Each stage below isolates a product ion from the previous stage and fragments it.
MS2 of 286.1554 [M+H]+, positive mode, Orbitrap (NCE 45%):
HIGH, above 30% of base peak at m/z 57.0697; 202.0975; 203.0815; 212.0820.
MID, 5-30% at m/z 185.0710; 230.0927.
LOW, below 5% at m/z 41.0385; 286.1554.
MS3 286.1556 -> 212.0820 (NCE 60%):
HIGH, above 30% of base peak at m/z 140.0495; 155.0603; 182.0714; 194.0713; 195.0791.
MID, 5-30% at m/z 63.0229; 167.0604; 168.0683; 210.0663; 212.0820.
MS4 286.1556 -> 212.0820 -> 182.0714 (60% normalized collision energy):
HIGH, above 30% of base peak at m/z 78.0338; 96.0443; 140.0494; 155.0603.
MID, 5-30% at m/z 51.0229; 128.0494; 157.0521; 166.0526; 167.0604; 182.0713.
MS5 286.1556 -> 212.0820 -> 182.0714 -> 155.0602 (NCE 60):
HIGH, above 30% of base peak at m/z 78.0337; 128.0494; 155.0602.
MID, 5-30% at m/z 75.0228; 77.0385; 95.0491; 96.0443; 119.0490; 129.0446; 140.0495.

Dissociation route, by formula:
C16H20N3O2+ -(C4H10O)-> C12H10N3O+ -(CH2O)-> C11H8N3+ -(CHN)-> C10H7N2+
Chemical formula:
C16H19N3O2
Candidate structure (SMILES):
CC(C)(C)C(=O)Nc1ccc(-c2cc(CO)ccn2)cn1
